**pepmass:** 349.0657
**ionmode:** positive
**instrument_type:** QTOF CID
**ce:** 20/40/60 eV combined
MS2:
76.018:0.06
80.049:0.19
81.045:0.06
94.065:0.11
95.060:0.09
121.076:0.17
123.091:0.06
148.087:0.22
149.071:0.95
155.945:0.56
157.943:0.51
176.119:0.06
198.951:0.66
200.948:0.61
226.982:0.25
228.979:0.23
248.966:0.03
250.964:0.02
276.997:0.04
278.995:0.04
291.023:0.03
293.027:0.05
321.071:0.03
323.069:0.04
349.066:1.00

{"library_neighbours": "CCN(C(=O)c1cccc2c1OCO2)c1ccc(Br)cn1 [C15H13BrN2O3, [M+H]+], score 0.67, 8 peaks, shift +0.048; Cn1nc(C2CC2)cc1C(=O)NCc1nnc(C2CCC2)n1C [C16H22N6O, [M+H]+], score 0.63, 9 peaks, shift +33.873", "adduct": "[M+H]+", "neutral_mass": "348.0586", "formula": "C15H17BrN4O", "fragments": "226.982 C8H8BrN2O+; 198.951 C6H4BrN2O+; 155.945 C5H3BrN+; 149.071 C8H9N2O+; 148.087 C8H10N3+", "smiles": "CCN(C(=O)c1cc(C2CC2)nn1C)c1ccc(Br)cn1"}
